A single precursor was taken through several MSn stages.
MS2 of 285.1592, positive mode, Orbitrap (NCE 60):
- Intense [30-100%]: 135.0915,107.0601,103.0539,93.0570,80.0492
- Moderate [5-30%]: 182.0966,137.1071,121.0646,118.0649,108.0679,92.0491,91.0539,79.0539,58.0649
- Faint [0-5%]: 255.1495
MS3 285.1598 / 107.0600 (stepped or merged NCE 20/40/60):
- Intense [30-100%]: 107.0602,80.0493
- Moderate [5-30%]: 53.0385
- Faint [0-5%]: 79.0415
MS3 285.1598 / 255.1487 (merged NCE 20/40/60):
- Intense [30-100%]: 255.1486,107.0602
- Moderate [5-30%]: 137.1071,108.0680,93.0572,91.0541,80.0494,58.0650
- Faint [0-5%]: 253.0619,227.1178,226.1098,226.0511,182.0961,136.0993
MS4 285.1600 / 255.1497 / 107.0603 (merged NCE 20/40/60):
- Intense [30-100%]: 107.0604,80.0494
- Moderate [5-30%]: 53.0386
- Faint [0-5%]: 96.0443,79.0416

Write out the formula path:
C17H21N2O2+, minus C11H14O2 gives C6H7N2+
C17H21N2O2+, minus CH2O gives C16H19N2O+, minus C10H12O gives C6H7N2+
What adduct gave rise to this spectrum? [M+H]+. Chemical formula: C17H20N2O2. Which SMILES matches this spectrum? CCN(Cc1ccncc1)C(=O)C(CO)c1ccccc1. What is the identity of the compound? tropicamide.
